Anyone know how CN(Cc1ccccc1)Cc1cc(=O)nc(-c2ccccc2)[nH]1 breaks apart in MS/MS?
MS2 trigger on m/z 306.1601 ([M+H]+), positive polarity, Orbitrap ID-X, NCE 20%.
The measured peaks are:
> 91.0539(0.32) C7H7+
> 186.0912(0.05)
> 214.0974(0.07) C12H12N3O+
> 306.1602(1.00) C19H20N3O+
